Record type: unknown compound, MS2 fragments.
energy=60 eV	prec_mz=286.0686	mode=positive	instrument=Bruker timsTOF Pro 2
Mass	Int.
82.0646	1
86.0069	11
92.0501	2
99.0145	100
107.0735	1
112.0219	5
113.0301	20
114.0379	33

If [M+H]+ is correct, the neutral compound is 286.0686 - 1.0073 = 285.0613 Da.
Formula: C11H15N3O2S2, +2.6 ppm, RDBE 6 (one of 39 candidates at 10 ppm).
Annotated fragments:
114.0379 C5H8NS+, loss of C6H8N2O2S
113.0301 C5H7NS+, loss of C6H9N2O2S
112.0219 C5H6NS+, loss of C6H10N2O2S
99.0145 C4H5NS+, loss of C7H11N2O2S
86.0069 C3H4NS+, loss of C8H12N2O2S
Observed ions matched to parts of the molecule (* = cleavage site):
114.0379 *c1cnc(CC)s1
113.0301 *c1cnc(CC)s1
112.0219 *c1cnc(CC)s1
99.0145 *Cc1ncc(*)s1
Structure: CCc1ncc(S(=O)(=O)NC2(C#N)CC2(C)C)s1 (C11H15N3O2S2).
